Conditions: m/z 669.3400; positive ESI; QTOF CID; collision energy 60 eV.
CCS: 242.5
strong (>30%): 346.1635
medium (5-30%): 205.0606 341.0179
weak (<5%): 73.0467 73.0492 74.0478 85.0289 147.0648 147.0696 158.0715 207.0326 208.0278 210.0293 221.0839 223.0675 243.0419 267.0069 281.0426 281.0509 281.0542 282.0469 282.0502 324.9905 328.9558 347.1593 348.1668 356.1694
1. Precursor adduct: [2M+Na]+
2. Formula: C18H21N5O
3. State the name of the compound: 4-{4-[2-(4-methyl-1H-pyrazol-1-yl)acetyl]-1,4-diazepan-1-yl}benzonitrile
4. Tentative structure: Cc1cnn(CC(=O)N2CCCN(c3ccc(C#N)cc3)CC2)c1
